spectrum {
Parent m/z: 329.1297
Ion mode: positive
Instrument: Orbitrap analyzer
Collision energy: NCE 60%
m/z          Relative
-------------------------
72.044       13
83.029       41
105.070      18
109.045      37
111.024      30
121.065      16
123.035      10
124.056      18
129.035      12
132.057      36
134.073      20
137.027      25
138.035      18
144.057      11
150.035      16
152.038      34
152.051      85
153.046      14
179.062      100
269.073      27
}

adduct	[M+H]+
formula	C18H17FN2O3
fragments	179.062 C9H8FN2O+; 132.057 C9H8O+; 109.045 C7H6F+
smiles	COc1ccc(C2CN(c3nc4ccc(F)cc4o3)CCO2)cc1
